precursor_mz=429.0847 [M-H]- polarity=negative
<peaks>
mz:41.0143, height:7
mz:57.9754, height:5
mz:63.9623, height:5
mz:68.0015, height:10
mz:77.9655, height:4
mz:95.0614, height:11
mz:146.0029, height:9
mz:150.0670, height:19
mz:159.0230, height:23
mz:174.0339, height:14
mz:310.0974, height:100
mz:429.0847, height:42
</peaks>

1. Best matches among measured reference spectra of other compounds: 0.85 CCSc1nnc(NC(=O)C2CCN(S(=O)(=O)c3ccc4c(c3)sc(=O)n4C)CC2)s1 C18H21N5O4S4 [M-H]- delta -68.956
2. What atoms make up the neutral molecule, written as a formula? C15H22N6O3S3
3. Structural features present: amide, sulfonamide, thioether, piperidine, imidazole
4. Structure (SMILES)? CCSc1nnc(NC(=O)C2CCN(S(=O)(=O)c3cn(CC)cn3)CC2)s1
5. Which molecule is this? 1-[(1-ETHYL-1H-IMIDAZOL-4-YL)SULFONYL]-N-[5-(ETHYLSULFANYL)-1,3,4-THIADIAZOL-2-YL]PIPERIDINE-4-CARBOXAMIDE
6. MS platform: Orbitrap ID-X, MSn scans merged into one pseudo-MS2
7. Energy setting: stepped or merged NCE 20/40/45/60
